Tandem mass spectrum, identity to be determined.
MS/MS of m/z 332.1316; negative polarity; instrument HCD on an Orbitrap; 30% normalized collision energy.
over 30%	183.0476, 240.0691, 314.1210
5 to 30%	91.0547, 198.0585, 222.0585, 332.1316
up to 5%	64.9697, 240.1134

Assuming [M-H]-, subtracting the adduct gives 332.1316 + 1.0073 = 333.1389 Da for the neutral.
formula_candidates=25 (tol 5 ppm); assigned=C18H23NO3S; error=-3.0 ppm; rdbe=8
Assign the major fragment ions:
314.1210 C18H20NO2S-, loss of water (H2O)
240.0691 C11H14NO3S-, loss of toluene (C7H8)
222.0585 C11H12NO2S-, loss of C7H10O
198.0585 C9H12NO2S-, loss of C9H10O
183.0476 C9H11O2S-, loss of C9H11NO
91.0547 C7H7-, loss of C11H15NO3S
64.9697 HO2S-, loss of C18H21NO
The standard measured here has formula C18H23NO3S and structure Cc1cc(C)c(S(=O)(=O)NCC(O)Cc2ccccc2)cc1C.
